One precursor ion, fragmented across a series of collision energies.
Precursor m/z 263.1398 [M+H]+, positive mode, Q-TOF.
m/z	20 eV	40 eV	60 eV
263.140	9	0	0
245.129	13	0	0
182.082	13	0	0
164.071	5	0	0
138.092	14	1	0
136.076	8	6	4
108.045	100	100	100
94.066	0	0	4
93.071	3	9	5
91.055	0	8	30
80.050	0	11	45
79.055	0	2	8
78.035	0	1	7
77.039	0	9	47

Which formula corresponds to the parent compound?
C14H18N2O3
Proposed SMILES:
n1(C)cccc1C(=O)N1CCC2(CC1)CC2C(=O)O
Name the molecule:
6-(1-methyl-1H-pyrrole-2-carbonyl)-6-azaspiro[2.5]octane-1-carboxylic acid
